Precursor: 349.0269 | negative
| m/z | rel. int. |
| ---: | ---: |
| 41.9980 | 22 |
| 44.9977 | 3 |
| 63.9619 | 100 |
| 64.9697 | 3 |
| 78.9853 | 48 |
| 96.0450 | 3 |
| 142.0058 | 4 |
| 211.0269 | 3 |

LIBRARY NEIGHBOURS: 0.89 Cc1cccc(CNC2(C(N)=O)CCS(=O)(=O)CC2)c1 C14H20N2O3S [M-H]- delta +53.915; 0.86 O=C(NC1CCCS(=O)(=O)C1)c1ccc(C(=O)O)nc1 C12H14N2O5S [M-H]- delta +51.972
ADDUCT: [M+HCOO]-
NEUTRAL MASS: 304.0285
CANDIDATE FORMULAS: C11H13ClN2O4S (+0.8 ppm), C11H10ClF5O2 (-0.8 ppm), C10H11ClFN4O2P (-1.7 ppm); 41 CHNOPSFCl formulas within 5 ppm
FORMULA: C11H13ClN2O4S
FRAGMENTS: 96.0450 C5H6NO-; 78.9853 CH3O2S-; 64.9697 HO2S-; 63.9619 O2S-; 41.9980 CNO-
DIAGNOSTIC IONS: 41.9980 = cyanate
SMILES: COc1ncc(C(=O)NC2CCS(=O)(=O)C2)cc1Cl
INSTRUMENT: Orbitrap ID-X
COLLISION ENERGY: 60% (normalized)
